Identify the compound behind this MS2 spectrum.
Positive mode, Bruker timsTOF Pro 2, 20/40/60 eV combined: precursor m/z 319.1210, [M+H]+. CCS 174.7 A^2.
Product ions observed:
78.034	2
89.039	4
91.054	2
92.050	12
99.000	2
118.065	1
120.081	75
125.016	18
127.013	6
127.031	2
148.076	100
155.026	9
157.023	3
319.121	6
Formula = C17H19ClN2O2
Smiles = COc1cccc(Cl)c1CNC(=O)CCCc1ccccn1
